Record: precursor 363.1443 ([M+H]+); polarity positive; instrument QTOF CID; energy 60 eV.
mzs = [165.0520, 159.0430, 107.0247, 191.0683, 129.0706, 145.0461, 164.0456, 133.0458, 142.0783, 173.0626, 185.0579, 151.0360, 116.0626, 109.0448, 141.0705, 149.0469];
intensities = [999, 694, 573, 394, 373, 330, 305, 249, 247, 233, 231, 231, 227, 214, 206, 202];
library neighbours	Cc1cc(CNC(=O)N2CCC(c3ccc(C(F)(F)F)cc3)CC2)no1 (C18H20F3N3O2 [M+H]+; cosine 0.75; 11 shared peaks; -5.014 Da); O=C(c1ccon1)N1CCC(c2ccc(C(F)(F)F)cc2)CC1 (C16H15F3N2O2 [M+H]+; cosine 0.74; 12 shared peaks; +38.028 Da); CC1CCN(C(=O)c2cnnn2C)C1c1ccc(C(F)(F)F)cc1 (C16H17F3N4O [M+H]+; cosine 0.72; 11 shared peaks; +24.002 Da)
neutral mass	362.1354
candidate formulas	C16H23FO8 (-1.9 ppm), C11H20FN8O3P (-2.7 ppm), C18H17F3N4O (+4.4 ppm); 97 CHNOPSFCl formulas within 10 ppm
formula	C18H17F3N4O
precursor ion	C18H18F3N4O+
fragments	185.0579 C10H8F3+; 159.0430 C8H6F3+; 149.0469 C6H5N4O+; 109.0448 C7H6F+
groups	benzene ring, pyrrolidine, pyrimidine, trifluoromethyl
smiles	Cc1noc2ncnc(N3CCCC3(C)c3ccc(C(F)(F)F)cc3)c12
